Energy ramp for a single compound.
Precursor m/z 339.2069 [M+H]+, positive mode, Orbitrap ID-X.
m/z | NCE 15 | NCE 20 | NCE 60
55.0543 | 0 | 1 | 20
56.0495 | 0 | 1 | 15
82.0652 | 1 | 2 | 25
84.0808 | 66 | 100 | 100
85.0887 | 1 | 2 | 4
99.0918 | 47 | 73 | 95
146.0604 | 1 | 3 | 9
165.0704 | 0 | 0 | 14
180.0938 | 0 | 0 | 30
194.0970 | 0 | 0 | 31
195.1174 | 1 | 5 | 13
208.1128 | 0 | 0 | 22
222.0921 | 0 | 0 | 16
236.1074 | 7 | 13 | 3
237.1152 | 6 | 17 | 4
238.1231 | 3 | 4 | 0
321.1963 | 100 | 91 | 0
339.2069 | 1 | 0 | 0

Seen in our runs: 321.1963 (C21H25N2O+) tops the low-energy scan, 84.0808 (C5H10N+) tops the high-energy scan.
What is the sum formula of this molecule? C21H26N2O2. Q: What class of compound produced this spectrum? Benzene and substituted derivatives / Diphenylmethanes. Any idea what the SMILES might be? Cc1cccc(C(O)(C(=O)NN2CCCCC2)c2cccc(C)c2)c1.
